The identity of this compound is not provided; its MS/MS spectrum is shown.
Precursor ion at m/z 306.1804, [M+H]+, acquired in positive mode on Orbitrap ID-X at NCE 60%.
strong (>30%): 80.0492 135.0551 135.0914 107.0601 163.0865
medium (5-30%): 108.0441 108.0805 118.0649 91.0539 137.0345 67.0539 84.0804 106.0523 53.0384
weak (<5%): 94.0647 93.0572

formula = C16H23N3O3
groups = carboxylic acid, amide, piperidine, pyrazole
smiles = CCn1cc(C(=O)N2CCCCC2CC(=O)O)c(C2CC2)n1
